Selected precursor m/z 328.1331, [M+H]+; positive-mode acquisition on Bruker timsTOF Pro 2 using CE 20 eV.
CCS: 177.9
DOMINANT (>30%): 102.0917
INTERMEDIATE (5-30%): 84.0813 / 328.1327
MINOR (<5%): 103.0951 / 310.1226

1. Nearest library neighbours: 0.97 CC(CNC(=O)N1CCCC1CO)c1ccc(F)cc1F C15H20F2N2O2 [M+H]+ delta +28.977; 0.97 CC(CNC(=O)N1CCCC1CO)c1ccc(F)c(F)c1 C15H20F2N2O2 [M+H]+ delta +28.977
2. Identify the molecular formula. C14H21N3O4S
3. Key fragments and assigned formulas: 102.0917 C5H12NO+, 84.0813 C5H10N+
4. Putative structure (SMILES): O=S(=O)(NC)c1ccc(CNC(=O)N(CCO)C2CC2)cc1
